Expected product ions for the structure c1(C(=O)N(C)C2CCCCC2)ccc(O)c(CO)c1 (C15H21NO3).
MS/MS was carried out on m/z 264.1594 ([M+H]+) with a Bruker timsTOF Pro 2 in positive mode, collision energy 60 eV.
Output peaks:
**> 30 %** 77.039 [C6H5+],133.029 [C8H5O2+]
**5–30 %** 105.034 [C7H5O+],79.055 [C6H7+],108.081 [C7H10N+],107.050 [C7H7O+],93.058 [C6H7N+],118.067 [C8H8N+],136.076 [C8H10NO+]
**≤ 5 %** 117.058 [C8H7N+],103.042 [C7H5N+],84.044 [C4H6NO+]
